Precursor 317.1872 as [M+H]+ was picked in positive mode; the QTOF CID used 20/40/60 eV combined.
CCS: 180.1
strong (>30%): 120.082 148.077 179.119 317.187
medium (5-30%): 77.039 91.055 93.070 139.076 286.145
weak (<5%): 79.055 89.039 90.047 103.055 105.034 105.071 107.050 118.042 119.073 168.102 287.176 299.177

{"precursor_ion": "C18H25N2O3+", "fragments": "286.145 C17H20NO3+; 179.119 C10H15N2O+; 148.077 C9H10NO+; 139.076 C8H11O2+; 120.082 C8H10N+; 93.070 C7H9+; 91.055 C7H7+; 77.039 C6H5+", "formula": "C18H24N2O3", "name": "N-methyl-N-{[4-(methylcarbamoyl)phenyl]methyl}-6-oxaspiro[2.5]octane-1-carboxamide", "smiles": "CNC(=O)c1ccc(CN(C)C(=O)C2CC23CCOCC3)cc1"}
